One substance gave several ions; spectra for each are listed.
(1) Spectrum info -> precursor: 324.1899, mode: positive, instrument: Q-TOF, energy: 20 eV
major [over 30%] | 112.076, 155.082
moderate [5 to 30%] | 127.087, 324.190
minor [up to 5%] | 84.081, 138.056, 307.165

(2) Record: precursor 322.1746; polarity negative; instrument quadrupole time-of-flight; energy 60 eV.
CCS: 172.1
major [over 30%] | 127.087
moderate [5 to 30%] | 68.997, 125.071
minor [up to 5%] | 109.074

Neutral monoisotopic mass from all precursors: 323.1826 from 324.1899 as [M+H]+, 323.1819 from 322.1746 as [M-H]-.
{"formula": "C14H24F3N3O2", "fragments": "from the [M-H]- precursor, 127.087 C6H11N2O-; 125.071 C6H9N2O-", "smiles": "CC(C)(C)CC(NC(=O)N1CCC(C(N)=O)CC1)C(F)(F)F"}
